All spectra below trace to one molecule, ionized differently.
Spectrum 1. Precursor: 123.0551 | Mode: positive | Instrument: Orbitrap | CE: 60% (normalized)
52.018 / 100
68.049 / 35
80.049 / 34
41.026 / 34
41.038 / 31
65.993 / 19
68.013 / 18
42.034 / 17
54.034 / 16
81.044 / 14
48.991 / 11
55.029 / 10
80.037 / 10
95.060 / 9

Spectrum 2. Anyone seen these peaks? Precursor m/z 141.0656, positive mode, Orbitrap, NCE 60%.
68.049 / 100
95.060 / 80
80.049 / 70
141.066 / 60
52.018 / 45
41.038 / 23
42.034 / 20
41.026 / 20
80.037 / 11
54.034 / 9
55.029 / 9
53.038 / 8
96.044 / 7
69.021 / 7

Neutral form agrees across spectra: 140.0584 from 123.0551 as [M+H-H2O]+; 140.0583 from 141.0656 as [M+H]+.
1. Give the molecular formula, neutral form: C6H8N2O2
2. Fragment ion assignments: from the [M+H-H2O]+ precursor, 95.060 C5H7N2+; 81.044 C4H5N2+; 80.049 C5H6N+; 80.037 C4H4N2+; 52.018 C3H2N+
3. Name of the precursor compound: 2-Ethyl-1H-imidazole-4-carboxylic acid
4. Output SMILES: CCc1ncc(C(=O)O)[nH]1
